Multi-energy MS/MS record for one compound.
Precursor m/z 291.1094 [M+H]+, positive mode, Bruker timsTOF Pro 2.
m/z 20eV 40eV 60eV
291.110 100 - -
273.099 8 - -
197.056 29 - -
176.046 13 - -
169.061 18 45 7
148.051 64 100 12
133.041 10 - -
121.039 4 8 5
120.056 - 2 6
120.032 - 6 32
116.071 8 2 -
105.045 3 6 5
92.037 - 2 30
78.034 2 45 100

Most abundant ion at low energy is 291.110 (C13H15N4O4+); at high energy it is 78.034 (C5H4N+).
{"formula": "C13H14N4O4", "smiles": "O=C(O)C1CCN(C(=O)Cn2nc3ccccn3c2=O)C1"}
